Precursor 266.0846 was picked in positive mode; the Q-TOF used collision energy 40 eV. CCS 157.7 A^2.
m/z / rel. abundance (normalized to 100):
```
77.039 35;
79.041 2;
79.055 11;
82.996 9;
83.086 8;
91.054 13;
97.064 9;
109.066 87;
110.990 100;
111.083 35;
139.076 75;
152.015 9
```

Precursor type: [M+H]+. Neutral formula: C13H15NO3S. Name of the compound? N-[2-methoxy-1-(5-methylfuran-2-yl)ethyl]thiophene-2-carboxamide. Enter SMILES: COCC(NC(=O)c1cccs1)c1ccc(C)o1.
